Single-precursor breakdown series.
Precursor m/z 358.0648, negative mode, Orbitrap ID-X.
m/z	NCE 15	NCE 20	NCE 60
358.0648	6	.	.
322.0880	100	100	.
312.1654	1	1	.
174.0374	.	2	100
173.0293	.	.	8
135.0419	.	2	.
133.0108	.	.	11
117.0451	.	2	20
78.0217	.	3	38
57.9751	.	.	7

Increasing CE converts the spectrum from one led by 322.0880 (C15H12N7S-) to one led by 174.0374 (C10H8NS-).
Q: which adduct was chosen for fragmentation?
[M+Cl]-
What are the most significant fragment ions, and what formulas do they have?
322.0880 C15H12N7S-, 174.0374 C10H8NS-
Based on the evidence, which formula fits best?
C15H13N7S
Connectivity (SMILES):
c1ccc(-c2csc(CCNc3ccc4nnnn4n3)n2)cc1
